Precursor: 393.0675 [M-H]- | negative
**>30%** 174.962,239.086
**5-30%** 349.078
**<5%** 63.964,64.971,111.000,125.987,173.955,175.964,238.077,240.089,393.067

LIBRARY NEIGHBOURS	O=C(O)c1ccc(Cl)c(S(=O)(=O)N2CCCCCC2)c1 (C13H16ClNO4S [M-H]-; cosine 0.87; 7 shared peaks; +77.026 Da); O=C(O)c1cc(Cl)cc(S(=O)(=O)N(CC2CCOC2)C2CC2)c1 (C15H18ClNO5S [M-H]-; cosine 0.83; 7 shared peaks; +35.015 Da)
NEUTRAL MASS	394.0754
CANDIDATE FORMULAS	C18H19ClN2O4S (-1.6 ppm), C18H25Cl2FS2 (-2.8 ppm), C18H16ClFN2O5 (+4.1 ppm); 213 CHNOPSFCl formulas within 10 ppm
FORMULA	C18H19ClN2O4S
SMILES	O=C(O)c1ccc(CN2CCN(S(=O)(=O)c3cccc(Cl)c3)CC2)cc1
INSTRUMENT	Bruker timsTOF Pro 2
COLLISION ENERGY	40 eV
CCS	182.2
